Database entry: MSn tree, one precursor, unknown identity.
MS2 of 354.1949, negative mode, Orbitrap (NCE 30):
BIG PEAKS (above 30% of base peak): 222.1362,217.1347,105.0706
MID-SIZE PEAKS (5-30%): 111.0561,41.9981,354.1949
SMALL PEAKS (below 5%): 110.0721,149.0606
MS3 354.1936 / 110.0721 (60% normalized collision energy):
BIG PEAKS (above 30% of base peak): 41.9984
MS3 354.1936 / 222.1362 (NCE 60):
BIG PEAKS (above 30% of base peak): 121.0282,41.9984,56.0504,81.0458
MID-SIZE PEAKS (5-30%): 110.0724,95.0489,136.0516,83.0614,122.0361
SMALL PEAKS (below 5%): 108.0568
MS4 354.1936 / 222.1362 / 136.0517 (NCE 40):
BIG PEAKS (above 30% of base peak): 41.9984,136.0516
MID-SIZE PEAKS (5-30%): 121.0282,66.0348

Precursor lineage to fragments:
C19H24N5O2-, minus C14H16N2O2 gives C5H8N3-
C19H24N5O2-, minus C9H8O gives C10H16N5O-, minus C4H10N2 gives C6H6N3O-
ADDUCT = [M-H]-
FORMULA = C19H25N5O2
SMILES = Cc1ccc(CC(=O)N2CCN(C(=O)Nc3cc(C)nn3C)CC2)cc1
